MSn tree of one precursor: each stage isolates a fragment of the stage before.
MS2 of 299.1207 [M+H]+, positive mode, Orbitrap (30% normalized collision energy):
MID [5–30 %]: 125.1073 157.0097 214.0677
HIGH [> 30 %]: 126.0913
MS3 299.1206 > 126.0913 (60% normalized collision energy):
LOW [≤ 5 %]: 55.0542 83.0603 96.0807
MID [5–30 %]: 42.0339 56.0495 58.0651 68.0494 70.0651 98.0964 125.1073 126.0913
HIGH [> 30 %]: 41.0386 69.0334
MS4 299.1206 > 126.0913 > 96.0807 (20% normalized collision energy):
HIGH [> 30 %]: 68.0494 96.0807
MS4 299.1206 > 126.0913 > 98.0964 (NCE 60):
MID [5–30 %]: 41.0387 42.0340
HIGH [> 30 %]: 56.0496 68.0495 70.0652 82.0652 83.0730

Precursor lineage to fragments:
C14H17F2N2O3+ -(C7H5F2NO2)-> C7H12NO+ -(CH2O)-> C6H10N+
C14H17F2N2O3+ -(C7H5F2NO2)-> C7H12NO+ -(CO)-> C6H12N+
- Elemental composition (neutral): C14H16F2N2O3
- Write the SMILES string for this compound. CC(CN1CCCC1=O)NC(=O)c1c(F)ccc(O)c1F
- Assigned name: 2,6-difluoro-3-hydroxy-N-[1-(2-oxopyrrolidin-1-yl)propan-2-yl]benzamide
